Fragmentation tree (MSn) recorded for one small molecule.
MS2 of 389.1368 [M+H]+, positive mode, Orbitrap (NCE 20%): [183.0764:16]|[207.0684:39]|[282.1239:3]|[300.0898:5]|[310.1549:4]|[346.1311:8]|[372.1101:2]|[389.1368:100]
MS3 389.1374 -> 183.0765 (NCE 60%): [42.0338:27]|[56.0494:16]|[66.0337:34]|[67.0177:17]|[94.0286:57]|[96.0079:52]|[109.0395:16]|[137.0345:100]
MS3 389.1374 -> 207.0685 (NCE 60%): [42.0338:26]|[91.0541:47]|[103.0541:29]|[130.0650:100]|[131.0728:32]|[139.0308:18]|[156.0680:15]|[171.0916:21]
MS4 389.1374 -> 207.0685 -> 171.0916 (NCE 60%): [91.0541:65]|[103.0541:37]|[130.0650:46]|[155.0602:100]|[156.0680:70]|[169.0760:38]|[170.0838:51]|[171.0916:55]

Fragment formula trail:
C19H22ClN4O3+ -(C11H11ClN2)-> C8H11N2O3+
C19H22ClN4O3+ -(C8H10N2O3)-> C11H12ClN2+ -(ClH)-> C11H11N2+
formula: C19H21ClN4O3
smiles: C1(C(=O)OCC)=C(C)NC(=O)NC1c1c(C)nn(-c2ccc(C)cc2)c1Cl
